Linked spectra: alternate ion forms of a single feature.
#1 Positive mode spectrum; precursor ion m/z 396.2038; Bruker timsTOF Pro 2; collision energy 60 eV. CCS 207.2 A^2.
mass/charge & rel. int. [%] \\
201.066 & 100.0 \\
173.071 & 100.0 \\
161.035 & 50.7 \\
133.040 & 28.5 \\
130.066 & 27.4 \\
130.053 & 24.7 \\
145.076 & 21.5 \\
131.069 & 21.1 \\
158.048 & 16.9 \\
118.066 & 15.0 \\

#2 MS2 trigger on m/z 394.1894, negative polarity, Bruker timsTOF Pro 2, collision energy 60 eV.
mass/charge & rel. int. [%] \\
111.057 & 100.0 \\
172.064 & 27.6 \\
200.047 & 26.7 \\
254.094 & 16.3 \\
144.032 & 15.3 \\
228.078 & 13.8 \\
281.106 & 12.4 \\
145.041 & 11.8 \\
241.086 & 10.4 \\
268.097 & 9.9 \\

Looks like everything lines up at 395.1965 from 396.2038 as [M+H]+; 395.1967 from 394.1894 as [M-H]- neutral.
Q: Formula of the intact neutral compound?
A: C21H25N5O3
Q: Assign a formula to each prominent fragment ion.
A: from the [M-H]- precursor, 254.094 C14H12N3O2-; 228.078 C12H10N3O2-; 200.047 C10H6N3O2-; 145.041 C8H5N2O-; 111.057 C5H7N2O-
Q: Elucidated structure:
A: CC(C)c1nc(C2CCN(C(=O)c3ccc4c(c3)[nH]c(=O)n4C3CC3)CC2)no1
